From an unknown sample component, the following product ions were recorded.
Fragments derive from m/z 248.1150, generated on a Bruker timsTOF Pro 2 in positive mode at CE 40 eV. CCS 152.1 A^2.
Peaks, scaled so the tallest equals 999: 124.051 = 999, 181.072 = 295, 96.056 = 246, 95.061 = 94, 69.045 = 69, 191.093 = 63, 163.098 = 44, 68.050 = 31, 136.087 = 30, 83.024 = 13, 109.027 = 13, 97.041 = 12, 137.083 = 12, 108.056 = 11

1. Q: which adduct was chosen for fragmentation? [M+H]+
2. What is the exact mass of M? 247.1069
3. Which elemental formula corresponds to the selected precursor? C11H14N5O2+
4. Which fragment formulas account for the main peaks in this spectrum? 191.093 C9H11N4O+, 181.072 C7H9N4O2+, 163.098 C8H11N4+, 68.050 C4H6N+
5. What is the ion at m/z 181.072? C7H9N4O2+
6. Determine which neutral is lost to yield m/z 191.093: C2H3NO
7. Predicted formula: C11H13N5O2
8. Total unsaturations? 8
9. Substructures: nitrile, imidazole, pyrimidine
10. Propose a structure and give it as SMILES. Cn1c(=O)c2c(ncn2CCCC#N)n(C)c1=O
11. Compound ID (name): 4-(1,3-dimethyl-2,6-dioxo-2,3,6,7-tetrahydro-1H-purin-7-yl)butanenitrile
